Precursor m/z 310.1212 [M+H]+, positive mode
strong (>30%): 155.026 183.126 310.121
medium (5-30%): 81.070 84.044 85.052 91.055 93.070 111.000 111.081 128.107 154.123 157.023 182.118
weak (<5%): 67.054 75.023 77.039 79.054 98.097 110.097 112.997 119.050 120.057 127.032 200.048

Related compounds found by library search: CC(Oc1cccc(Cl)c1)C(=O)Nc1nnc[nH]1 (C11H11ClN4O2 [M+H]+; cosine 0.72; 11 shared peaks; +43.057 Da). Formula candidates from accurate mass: C16H20ClNO3 (+2.4 ppm), C12H13F2N7O (-3.4 ppm), C12H18F3N3OS (+5.4 ppm), C10H21ClN5O2P (+5.8 ppm), C17H15N3O3 (+8.4 ppm); 38 CHNOPSFCl formulas within 10 ppm. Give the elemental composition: C16H20ClNO3. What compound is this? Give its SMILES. CC(Oc1cccc(Cl)c1)C(=O)N1CC2(CCOCC2)C1. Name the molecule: 2-(3-chlorophenoxy)-1-{7-oxa-2-azaspiro[3.5]nonan-2-yl}propan-1-one. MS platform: Bruker timsTOF Pro 2. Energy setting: stepped 20/40/60 eV. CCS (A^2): 175.5.
